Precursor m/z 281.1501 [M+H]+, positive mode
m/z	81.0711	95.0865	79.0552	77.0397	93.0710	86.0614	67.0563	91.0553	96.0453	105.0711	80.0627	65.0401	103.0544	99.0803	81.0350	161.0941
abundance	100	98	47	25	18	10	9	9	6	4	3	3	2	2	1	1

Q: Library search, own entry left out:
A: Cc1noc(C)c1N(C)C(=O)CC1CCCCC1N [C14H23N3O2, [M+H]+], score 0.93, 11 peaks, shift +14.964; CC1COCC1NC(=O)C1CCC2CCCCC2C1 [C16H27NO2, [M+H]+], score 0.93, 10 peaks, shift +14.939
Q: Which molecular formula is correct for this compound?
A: C14H20N2O4
Q: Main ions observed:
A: 95.0865 C7H11+; 81.0711 C6H9+; 79.0552 C6H7+
Q: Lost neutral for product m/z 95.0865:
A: C7H10N2O4
Q: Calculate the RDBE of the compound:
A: 6
Q: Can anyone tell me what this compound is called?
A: 4-{[(3,5-dimethyl-1,2-oxazol-4-yl)carbamoyl]methyl}cyclohexane-1-carboxylic acid
Q: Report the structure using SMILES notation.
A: Cc1noc(C)c1NC(=O)CC1CCC(C(=O)O)CC1
Q: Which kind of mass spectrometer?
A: Bruker timsTOF Pro 2
Q: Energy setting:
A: 60 eV
Q: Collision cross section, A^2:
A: 167.1
